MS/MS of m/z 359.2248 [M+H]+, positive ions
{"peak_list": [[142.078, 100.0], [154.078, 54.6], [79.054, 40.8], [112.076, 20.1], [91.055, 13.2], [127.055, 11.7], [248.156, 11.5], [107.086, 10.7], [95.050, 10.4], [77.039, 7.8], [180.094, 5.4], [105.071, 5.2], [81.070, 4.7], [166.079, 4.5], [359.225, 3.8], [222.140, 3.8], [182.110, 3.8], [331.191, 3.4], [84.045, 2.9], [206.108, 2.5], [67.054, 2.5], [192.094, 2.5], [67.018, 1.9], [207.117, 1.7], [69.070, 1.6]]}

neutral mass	358.2169
candidate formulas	C20H27FN4O (+1.8 ppm), C21H36Cl2 (-5.3 ppm), C17H31FN4OS (-7.6 ppm); 35 CHNOPSFCl formulas within 10 ppm
formula	C20H27FN4O
fragments	248.156 C14H19FN3+; 154.078 C7H9FN3+; 142.078 C6H9FN3+; 112.076 C6H10NO+; 79.054 C6H7+
rdbe	9
smiles	CCc1ncnc(NCC2CC3(C2)CC(NC(=O)C2CC24CC4)C3)c1F
name	N-(6-{[(6-ethyl-5-fluoropyrimidin-4-yl)amino]methyl}spiro[3.3]heptan-2-yl)spiro[2.2]pentane-1-carboxamide
instrument	Bruker timsTOF Pro 2
collision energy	40 eV
ccs	184.4
